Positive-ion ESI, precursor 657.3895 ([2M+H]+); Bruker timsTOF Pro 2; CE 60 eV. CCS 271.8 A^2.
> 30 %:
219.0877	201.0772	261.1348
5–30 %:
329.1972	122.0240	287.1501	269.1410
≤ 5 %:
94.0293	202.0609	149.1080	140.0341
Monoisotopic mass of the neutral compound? 328.1899. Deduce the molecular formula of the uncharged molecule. C18H24N4O2. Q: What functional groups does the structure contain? amide, pyridine, pyrazole. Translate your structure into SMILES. Cc1c(NC(=O)c2cccc(OC(C)C)n2)cnn1C1CCCC1.
